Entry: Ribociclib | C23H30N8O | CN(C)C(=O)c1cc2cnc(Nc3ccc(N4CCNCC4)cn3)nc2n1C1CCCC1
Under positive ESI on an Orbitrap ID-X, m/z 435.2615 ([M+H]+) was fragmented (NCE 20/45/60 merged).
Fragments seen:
#,mz,int
1,252.1114,100
2,267.0985,22
3,294.1459,82
4,309.1328,21
5,322.1406,49
6,367.1981,11
7,435.2611,86
